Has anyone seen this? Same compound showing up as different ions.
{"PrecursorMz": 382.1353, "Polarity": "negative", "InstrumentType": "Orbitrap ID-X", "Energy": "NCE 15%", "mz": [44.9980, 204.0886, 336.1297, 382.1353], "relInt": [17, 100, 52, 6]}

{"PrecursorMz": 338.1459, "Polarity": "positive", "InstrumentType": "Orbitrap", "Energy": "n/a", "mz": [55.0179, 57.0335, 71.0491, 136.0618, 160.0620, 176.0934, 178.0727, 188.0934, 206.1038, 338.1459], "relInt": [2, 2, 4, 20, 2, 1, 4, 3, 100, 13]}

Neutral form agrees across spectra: 337.1371 from 382.1353 as [M+HCOO]-; 337.1386 from 338.1459 as [M+H]+.
- Which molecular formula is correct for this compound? C14H19N5O5
- Top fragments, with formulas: from the [M+HCOO]- precursor, 336.1297 C14H18N5O5-; 204.0886 C9H10N5O-
- Compound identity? Tecadenoson
- Tentative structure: OCC1OC(n2cnc3c(NC4CCOC4)ncnc32)C(O)C1O
